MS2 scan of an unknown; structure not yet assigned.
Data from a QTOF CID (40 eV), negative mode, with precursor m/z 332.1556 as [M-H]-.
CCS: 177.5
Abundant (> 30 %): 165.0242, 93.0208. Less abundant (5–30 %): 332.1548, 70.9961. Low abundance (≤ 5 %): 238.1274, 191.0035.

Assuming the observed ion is [M-H]-, M is 332.1556 + 1.0073 = 333.1629 Da.
Mass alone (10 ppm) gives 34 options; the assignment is C16H23N5OS, error +1.6 ppm, RDBE 8.
Fragments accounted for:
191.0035 C7H3N4OS-, loss of C9H19N
165.0242 C6H5N4S-, loss of C10H17NO
Cleavage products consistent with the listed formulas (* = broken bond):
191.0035 *C(=O)Cc1csc(-c2nnc[nH]2)n1
165.0242 *Cc1csc(-c2nnc[nH]2)n1
The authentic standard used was N-[(4-ethylcyclohexyl)methyl]-2-[2-(4H-1,2,4-triazol-3-yl)-1,3-thiazol-4-yl]acetamide, C16H23N5OS, SMILES CCC1CCC(CNC(=O)Cc2csc(-c3nnc[nH]3)n2)CC1.
